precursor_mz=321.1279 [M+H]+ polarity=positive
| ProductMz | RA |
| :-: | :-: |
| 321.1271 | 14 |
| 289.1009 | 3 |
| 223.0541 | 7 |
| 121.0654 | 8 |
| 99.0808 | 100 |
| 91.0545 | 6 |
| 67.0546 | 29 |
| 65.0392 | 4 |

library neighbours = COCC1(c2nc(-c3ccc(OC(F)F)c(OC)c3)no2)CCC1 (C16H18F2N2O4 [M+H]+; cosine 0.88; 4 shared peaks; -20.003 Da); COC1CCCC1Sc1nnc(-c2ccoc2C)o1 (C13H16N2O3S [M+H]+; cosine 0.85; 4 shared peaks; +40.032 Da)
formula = C16H20N2O3S
precursor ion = C16H21N2O3S+
neutral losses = CH4O (methanol) to 289.1009
smiles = COc1ccccc1Cc1nnc(SC2CCCC2OC)o1
instrument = Bruker timsTOF Pro 2
collision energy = 20/40/60 eV combined
ccs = 174.9
